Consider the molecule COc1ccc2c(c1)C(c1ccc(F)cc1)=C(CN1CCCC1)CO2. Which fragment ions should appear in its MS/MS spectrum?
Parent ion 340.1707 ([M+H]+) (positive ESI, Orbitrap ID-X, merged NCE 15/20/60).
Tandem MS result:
[121.065,46] C8H9O+, [123.044,49] C7H7O2+, [133.045,238] C9H6F+, [208.069,48] C15H9F+, [209.077,98] C15H10F+, [226.080,76] C15H11FO+, [241.103,50] C16H14FO+, [269.098,999] C17H14FO2+
